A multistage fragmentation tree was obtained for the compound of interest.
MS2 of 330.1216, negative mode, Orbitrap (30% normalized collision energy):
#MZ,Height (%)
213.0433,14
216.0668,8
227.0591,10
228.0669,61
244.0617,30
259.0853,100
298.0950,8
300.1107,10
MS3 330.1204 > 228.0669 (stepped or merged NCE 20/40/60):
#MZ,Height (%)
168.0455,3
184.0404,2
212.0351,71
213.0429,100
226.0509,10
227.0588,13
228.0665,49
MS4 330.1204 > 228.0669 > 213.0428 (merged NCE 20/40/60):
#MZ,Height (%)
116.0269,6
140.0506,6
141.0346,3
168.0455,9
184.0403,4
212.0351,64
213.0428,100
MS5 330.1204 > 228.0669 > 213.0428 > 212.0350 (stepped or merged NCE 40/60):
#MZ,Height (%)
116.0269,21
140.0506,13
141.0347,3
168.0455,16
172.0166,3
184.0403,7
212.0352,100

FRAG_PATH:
C15H16N5O4- -(C2H6N4O)-> C13H10NO3- -(CH3)-> C12H7NO3- -(H)-> C12H6NO3-
1. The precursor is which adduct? [M-H]-
2. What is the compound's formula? C15H17N5O4
3. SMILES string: COC(=O)C1=C(C)Nc2nnnn2C1c1ccc(OC)cc1OC
